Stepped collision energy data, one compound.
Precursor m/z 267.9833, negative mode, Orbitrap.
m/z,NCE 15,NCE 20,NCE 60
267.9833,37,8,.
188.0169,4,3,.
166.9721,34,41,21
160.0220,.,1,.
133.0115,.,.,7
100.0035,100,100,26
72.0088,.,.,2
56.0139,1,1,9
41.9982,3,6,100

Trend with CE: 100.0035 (C3H2NO3-) dominant early, 41.9982 (CNO-) dominant late.
ADDUCT: [M-H]-
FRAGMENTS: 166.9721 C8H4ClS-; 100.0035 C3H2NO3-; 41.9982 CNO-
FORMULA: C11H8ClNO3S
SMILES: O=C(O)CNC(=O)c1sc2ccccc2c1Cl
